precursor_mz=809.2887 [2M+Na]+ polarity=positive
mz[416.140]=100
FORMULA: C22H20FN3O3
PRECURSOR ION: C44H40F2N6NaO6+
INSTRUMENT: Bruker timsTOF Pro 2
COLLISION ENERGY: 20/40/60 eV combined
CCS: 264.9
